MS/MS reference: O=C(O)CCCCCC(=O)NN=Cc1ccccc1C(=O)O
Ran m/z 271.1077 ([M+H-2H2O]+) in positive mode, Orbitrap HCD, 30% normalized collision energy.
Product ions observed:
132.0443/304 [C8H6NO+] 133.0286/289 [C8H5O2+]
147.0553/1000 [C8H7N2O+] 173.0347/311 [C9H5N2O2+]
